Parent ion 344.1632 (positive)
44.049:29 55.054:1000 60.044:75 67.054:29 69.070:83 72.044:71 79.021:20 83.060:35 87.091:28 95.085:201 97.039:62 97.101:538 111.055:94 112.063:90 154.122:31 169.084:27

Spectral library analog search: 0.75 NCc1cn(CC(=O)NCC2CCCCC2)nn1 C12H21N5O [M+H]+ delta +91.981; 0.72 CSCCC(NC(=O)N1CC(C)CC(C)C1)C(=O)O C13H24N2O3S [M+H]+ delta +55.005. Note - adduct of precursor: [M+H]+. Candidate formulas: C13H27F2N3OS2 (-1.3 ppm), C15H25N3O4S (-1.9 ppm), C15H22FN3O5 (+4.6 ppm); 25 CHNOPSFCl formulas within 5 ppm. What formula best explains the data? C15H25N3O4S. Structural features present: amide; sulfone. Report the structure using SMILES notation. CN(CC1CCCCC1)C(=O)c1nnc(C(C)(C)S(C)(=O)=O)o1. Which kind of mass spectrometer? Orbitrap ID-X. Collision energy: NCE 60.
